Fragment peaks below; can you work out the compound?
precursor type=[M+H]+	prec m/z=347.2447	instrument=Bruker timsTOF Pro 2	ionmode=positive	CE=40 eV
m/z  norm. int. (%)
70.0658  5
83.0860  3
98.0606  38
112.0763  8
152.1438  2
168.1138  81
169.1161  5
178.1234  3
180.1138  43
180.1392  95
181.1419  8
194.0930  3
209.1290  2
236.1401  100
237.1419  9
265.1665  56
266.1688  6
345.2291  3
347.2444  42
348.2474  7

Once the [M+H]+ adduct is accounted for, M = 347.2447 - 1.0073 = 346.2374 Da.
10 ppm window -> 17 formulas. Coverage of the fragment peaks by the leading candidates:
C19H30N4O2 +1.6 ppm, 93%
C16H31FN4O3 -1.7 ppm, 49%
C12H27FN10O +6.0 ppm, 92%
C16H34N4O2S -8.2 ppm, 49%
Tied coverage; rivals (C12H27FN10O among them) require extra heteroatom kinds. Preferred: C19H30N4O2, +1.6 ppm, RDBE 7.
Peak-by-peak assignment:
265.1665 C13H21N4O2+, loss of C6H10
236.1401 C12H18N3O2+, loss of C7H13N
180.1392 C11H18NO+, loss of C8H13N3O
180.1138 C9H14N3O+, loss of C10H17NO
168.1138 C8H14N3O+, loss of C11H17NO
112.0763 C6H10NO+, loss of C13H21N3O
98.0606 C5H8NO+, loss of C14H23N3O
Compound: C1(c2nc(C)no2)CCN(C(=O)C2CCN(C3CCCCC3)C2)CC1; Formula: C19H30N4O2
